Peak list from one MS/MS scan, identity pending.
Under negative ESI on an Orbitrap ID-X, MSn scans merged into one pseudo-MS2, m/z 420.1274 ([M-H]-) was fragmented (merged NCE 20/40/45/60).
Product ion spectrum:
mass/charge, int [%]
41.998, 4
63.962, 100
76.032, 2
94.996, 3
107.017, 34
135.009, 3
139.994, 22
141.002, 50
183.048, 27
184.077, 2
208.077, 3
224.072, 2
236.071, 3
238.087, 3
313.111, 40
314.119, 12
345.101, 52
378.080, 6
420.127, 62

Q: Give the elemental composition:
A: C24H23NO4S
Q: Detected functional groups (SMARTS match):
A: amide; sulfone; ketone; benzene ring
Q: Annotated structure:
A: Cc1ccc(NC(=O)c2ccc(S(=O)(=O)C(C)C)cc2)c(C(=O)c2ccccc2)c1
